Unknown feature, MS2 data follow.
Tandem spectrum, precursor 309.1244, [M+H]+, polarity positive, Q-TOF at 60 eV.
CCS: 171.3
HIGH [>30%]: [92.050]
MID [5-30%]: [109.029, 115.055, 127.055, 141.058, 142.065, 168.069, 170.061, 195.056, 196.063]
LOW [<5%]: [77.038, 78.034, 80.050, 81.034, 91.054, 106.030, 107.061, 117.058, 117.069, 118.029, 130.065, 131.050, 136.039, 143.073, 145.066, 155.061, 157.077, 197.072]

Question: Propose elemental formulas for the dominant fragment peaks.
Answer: 168.069 C11H8N2+; 109.029 C6H5O2+; 92.050 C6H6N+
Question: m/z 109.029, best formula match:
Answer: C6H5O2+
Question: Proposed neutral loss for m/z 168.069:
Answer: C7H9O3
Question: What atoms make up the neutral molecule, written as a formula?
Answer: C18H16N2O3
Question: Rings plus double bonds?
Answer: 12
Question: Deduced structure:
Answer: O=C(NCc1ccccn1)c1occc1COc1ccccc1
